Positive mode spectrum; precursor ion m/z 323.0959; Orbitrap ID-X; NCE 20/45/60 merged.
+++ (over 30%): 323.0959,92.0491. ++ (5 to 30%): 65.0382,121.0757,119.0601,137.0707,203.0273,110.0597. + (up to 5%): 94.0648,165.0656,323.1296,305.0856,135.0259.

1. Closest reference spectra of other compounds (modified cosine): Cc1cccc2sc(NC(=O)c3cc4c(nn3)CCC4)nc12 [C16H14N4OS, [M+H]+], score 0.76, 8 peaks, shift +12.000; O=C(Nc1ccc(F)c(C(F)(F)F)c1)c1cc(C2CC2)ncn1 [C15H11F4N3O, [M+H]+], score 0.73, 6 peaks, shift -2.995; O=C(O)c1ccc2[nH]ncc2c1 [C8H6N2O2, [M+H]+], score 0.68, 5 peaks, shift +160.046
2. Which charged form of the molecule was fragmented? [M+H]+
3. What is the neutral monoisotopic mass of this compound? 322.0888
4. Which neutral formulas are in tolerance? C7H18ClF2N6O2P (+0.2 ppm), C17H14N4OS (-0.6 ppm), C13H20Cl2F4 (+2.5 ppm), C11H16ClF5N2O (+4.6 ppm); 34 CHNOPSFCl formulas within 5 ppm
5. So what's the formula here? C17H14N4OS
6. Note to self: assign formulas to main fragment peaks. 203.0273 C10H7N2OS+; 121.0757 C7H9N2+; 119.0601 C7H7N2+
7. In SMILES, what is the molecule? c1cccc(-c2csc(NC(=O)c3cc(C4CC4)ncn3)n2)c1
